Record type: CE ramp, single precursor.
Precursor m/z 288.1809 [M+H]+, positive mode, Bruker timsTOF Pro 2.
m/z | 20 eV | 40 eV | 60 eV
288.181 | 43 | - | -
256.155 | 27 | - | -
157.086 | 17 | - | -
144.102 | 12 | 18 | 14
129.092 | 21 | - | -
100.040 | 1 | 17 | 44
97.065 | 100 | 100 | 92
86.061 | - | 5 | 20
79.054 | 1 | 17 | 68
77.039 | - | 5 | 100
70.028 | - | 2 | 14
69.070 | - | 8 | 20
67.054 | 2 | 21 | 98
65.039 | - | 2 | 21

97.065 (C6H9O+) is most intense at low collision energy but is overtaken by 77.039 (C6H5+) at high collision energy.
fragments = 256.155 C13H22NO4+, 157.086 C8H13O3+, 144.102 C7H14NO2+, 129.092 C7H13O2+, 100.040 C4H6NO2+, 97.065 C6H9O+, 86.061 C4H8NO+, 79.054 C6H7+
formula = C14H25NO5
smiles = COCC1(C(=O)N2CC(OC)C(OC)C2)CCOCC1
name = (3R,4S)-3,4-dimethoxy-1-[4-(methoxymethyl)oxane-4-carbonyl]pyrrolidine
